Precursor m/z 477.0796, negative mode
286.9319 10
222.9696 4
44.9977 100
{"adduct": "[M+HCOO]-", "formula": "C19H21BrN4O3", "smiles": "COc1ccc(N2CC(C(=O)N3CC(Cn4cc(Br)cn4)C3)CC2=O)cc1", "instrument": "Orbitrap ID-X", "collision_energy": "NCE 15%"}
